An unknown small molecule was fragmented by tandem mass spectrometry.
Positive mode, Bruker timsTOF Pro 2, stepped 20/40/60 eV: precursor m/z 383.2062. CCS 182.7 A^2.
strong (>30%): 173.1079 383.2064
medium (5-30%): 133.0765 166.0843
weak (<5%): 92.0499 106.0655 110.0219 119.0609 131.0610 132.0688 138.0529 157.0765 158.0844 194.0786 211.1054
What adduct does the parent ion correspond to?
[M+H]+
Anyone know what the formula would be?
C19H25F3N4O
Substructures:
amide; tertiary amine; benzene ring; piperidine; imidazole; trifluoromethyl
Structure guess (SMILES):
Cn1c(C(C)(C)NC(=O)C2CCCN(CC(F)(F)F)C2)nc2ccccc21
